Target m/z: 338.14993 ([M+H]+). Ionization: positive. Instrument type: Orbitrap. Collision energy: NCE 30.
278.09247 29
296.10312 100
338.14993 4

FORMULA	C19H19N3O3
FRAGMENTS	296.10312 C16H14N3O3+, 278.09247 C16H12N3O2+
SMILES	Cc1ccc2c(Nc3ccc(O)cc3)c(C(=O)OC(C)C)cnc2n1
NAME	PROPAN-2-YL 4-[(4-HYDROXYPHENYL)AMINO]-7-METHYL-1,8-NAPHTHYRIDINE-3-CARBOXYLATE
